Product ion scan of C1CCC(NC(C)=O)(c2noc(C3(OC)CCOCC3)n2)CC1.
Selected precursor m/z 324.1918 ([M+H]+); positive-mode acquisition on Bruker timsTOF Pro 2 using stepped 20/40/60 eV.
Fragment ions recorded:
79.054,4.5
81.070,11.1
85.065,23.6
98.097,100.0
115.076,37.1
123.092,4.0
135.092,6.5
140.107,29.0
233.129,12.5
265.156,7.4
292.166,20.5
324.192,13.0
Ion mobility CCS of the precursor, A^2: 176.5
